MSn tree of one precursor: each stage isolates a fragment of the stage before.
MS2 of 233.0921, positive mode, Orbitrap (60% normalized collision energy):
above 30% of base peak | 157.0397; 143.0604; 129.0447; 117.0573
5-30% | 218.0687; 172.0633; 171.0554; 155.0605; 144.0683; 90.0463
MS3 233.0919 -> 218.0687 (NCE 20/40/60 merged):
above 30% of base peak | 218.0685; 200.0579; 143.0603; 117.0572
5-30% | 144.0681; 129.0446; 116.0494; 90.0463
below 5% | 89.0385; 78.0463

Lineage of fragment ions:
C12H13N2O3+ -(CH3)-> C11H10N2O3+
Q: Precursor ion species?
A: [M+H]+
Q: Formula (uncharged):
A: C12H12N2O3
Q: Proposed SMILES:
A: COc1ccc(C)cc1-n1ccc(C(=O)O)n1
